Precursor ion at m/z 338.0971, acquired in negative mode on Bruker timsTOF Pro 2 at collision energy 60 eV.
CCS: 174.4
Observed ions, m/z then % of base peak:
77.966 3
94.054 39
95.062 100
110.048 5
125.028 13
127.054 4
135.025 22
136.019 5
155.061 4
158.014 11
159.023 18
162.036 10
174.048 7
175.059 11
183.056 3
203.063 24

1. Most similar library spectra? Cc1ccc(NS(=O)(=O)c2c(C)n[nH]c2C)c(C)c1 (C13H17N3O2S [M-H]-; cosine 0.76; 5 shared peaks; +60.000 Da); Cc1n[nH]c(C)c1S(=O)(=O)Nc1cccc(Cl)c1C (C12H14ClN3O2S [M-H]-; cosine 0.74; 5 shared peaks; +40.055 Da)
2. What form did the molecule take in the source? [M-H]-
3. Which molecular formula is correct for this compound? C15H18FN3O3S
4. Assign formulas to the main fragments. 159.023 C5H7N2O2S-, 135.025 C8H4FO-, 94.054 C5H6N2-
5. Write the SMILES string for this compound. Cc1n[nH]c(C)c1S(=O)(=O)Nc1cc(F)ccc1OCC1CC1
